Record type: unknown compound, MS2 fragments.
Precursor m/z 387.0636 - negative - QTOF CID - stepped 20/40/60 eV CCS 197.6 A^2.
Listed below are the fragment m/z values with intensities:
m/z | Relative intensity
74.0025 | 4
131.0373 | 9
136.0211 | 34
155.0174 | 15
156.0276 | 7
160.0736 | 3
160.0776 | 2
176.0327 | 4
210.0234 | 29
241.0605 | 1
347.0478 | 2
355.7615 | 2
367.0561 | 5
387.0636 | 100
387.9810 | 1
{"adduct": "[M-H]-", "precursor_ion": "C16H14F3N2O4S-", "formula": "C16H15F3N2O4S", "smiles": "C(NC(=O)c1cccc(OCC(F)(F)F)n1)c1ccc(S(C)(=O)=O)cc1"}
